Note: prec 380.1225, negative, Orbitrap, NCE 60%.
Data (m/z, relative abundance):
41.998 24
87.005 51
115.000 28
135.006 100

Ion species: [M-H]-. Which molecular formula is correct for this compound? C18H18F3N3O3. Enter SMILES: c1cc(C(=O)N2CCN(C(=O)Nc3ccc(C)cc3)CC2)c(C(F)(F)F)o1.
